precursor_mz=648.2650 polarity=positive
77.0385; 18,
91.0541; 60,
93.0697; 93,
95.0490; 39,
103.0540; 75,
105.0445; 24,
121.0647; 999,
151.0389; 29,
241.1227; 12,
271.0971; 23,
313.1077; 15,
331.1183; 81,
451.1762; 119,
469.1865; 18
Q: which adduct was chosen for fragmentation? [M+NH4]+. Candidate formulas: C32H38O13 (-0.1 ppm), C26H44Cl2N2O11 (-1.7 ppm), C26H47O11PS2 (+2.3 ppm), C24H40Cl2F3N8O2P (-4.6 ppm), C36H33F3N2O5 (-4.7 ppm); 422 CHNOPSFCl formulas within 5 ppm. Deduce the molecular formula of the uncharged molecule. C32H38O13. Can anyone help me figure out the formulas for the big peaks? 451.1762 C26H27O7+, 331.1183 C18H19O6+, 121.0647 C8H9O+, 103.0540 C8H7+, 95.0490 C6H7O+, 93.0697 C7H9+, 91.0541 C7H7+. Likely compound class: Prenol lipids / Terpene glycosides. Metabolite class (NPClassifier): Terpenoids; Monoterpenoids; Secoiridoid monoterpenoids. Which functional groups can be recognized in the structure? ester; phenol; alcohol; glycoside; benzene ring. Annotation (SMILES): CC=C1C(OC2OC(CO)C(O)C(O)C2O)OC=C(C(=O)OCCc2ccc(O)cc2)C1CC(=O)OCCc1ccc(O)cc1. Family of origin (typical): Oleaceae. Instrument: Orbitrap ID-X. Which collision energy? merged NCE 15/20/60.
